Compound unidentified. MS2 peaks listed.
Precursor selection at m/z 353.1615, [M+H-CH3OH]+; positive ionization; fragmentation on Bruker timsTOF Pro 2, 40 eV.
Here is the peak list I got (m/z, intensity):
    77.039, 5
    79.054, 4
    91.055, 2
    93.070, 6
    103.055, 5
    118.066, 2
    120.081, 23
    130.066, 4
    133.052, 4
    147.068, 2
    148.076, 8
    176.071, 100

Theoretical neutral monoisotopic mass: 384.1798
Which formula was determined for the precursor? C19H21N4O3+
Which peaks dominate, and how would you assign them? 176.071 C10H10NO2+; 148.076 C9H10NO+; 130.066 C9H8N+; 120.081 C8H10N+; 103.055 C8H7+; 79.054 C6H7+; 77.039 C6H5+
Interpret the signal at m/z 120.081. C8H10N+
Mass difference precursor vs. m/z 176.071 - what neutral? C9H11N3O
What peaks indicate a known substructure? 77.039 = phenyl
What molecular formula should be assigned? C20H24N4O4
Unsaturation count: 11
Structural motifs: ester; amide; methoxy; urea; benzene ring
Any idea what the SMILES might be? CCCc1c(C(=O)Nc2cccc(N3CCNC3=O)c2)[nH]c(C)c1C(=O)OC
